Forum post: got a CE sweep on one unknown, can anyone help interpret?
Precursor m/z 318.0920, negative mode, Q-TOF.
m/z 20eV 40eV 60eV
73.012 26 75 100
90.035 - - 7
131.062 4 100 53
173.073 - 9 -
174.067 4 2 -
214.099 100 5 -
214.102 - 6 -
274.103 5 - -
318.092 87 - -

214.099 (C12H12N3O-) rules the low-energy spectrum, and 73.012 (C3H5S-) rules the high-energy one.
By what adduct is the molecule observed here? [M-H]-. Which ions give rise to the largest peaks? 214.099 C12H12N3O-, 131.062 C8H7N2-, 73.012 C3H5S-. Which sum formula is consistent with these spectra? C15H17N3O3S. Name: 2-(4-{5-methylimidazo[1,2-a]pyridine-2-carbonyl}thiomorpholin-3-yl)acetic acid. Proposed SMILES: C(=O)(c1cn2c(C)cccc2n1)N1CCSCC1CC(=O)O.
